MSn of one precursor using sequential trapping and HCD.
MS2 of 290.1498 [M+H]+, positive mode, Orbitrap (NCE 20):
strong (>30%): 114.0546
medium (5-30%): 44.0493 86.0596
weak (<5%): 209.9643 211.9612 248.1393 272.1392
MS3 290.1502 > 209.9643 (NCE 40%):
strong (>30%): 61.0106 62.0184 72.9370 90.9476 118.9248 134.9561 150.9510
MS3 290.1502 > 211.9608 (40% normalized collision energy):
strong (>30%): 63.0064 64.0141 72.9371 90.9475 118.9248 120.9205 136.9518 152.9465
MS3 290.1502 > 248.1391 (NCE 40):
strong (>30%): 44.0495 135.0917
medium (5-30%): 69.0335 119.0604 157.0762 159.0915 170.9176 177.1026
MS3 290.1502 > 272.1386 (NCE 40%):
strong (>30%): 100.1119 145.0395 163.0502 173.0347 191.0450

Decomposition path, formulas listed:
C15H20N3O3+ -(C2H2O)-> C13H18N3O2+
C15H20N3O3+ -(H2O)-> C15H18N3O2+
{"formula": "C15H19N3O3", "smiles": "CC(=O)N(C)CC(=O)N1c2ccccc2NC(=O)CC1C"}
